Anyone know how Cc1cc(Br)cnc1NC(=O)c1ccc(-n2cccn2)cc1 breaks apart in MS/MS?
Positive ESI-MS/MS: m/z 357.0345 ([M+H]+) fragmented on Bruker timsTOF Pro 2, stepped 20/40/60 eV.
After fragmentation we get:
```
116.050 : 21
117.047 : 6
142.053 : 7 (C9H6N2+)
143.061 : 27 (C9H7N2+)
169.961 : 6 (C6H5BrN+)
171.056 : 100 (C10H7N2O+)
339.025 : 18 (C16H12BrN4+)
357.035 : 55 (C16H14BrN4O+)
```
Ion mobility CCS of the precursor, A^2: 176.3
